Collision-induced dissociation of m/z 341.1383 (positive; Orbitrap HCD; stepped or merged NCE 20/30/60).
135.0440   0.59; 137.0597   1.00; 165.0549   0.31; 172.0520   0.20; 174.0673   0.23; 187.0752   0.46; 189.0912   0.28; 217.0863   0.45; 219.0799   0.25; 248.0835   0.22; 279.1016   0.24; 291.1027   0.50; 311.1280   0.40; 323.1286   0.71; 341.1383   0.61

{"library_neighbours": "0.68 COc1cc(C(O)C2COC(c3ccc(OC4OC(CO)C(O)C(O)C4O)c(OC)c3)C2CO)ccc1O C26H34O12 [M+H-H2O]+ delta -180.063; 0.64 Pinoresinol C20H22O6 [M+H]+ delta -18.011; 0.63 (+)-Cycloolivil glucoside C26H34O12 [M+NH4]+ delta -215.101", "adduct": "[M+H-H2O]+", "neutral_mass": "358.1416", "formula": "C20H22O6", "np_class": "Terpenoids > Sesquiterpenoids > Guaiane sesquiterpenoids", "name": "Deoxypumilin", "smiles": "C=C1C(=O)OC2C3C(C)=CC(=O)C3=C(C)C(OC(=O)C(C)=CC)C(O)C12", "reported_from": "Blainvillea acmella"}
